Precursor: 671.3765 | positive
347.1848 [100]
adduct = [2M+Na]+
formula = C19H24N4O
instrument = Bruker timsTOF Pro 2
collision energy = 20/40/60 eV combined
ccs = 258.5
